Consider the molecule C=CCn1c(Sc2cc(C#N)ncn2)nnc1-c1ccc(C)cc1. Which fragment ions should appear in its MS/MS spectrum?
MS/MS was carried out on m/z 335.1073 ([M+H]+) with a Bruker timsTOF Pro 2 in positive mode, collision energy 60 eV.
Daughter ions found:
strong (>30%): 118.0657 91.0545 [C7H7+]
medium (5-30%): 158.0945 156.0807 142.0652 134.0190 133.0756 130.0660 129.0697 128.0628 117.0574 116.0499 115.0544 111.0018 [C4H3N2S+] 105.0326 [C5H3N3+] 104.0249 [C5H2N3+]
